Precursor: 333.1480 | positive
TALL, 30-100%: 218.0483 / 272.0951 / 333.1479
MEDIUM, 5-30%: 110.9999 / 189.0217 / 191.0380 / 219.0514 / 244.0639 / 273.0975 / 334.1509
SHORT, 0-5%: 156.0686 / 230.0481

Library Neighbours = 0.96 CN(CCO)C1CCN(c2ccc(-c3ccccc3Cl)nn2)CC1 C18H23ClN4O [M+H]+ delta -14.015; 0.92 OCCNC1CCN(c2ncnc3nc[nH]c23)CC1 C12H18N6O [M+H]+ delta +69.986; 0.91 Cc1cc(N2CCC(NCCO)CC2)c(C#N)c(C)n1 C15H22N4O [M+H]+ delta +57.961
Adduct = [M+H]+
Candidate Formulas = C17H21ClN4O (+1.0 ppm), C14H21F5O3 (-1.1 ppm), C13H26ClFO6 (+1.6 ppm), C17H23F3OS (-4.4 ppm), C14H24F4O2S (-7.8 ppm); 60 CHNOPSFCl formulas within 10 ppm
Formula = C17H21ClN4O
Fragments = 272.0951 C15H15ClN3+, 244.0639 C13H11ClN3+, 218.0483 C11H9ClN3+, 191.0380 C10H8ClN2+, 189.0217 C10H6ClN2+, 110.9999 C6H4Cl+
Rdbe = 9
Groups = alcohol; secondary amine; benzene ring; piperidine; aryl chloride
Smiles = OCCNC1CCN(c2ccc(-c3ccccc3Cl)nn2)CC1
Instrument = Bruker timsTOF Pro 2
Collision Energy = 20/40/60 eV combined
Ccs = 252.4
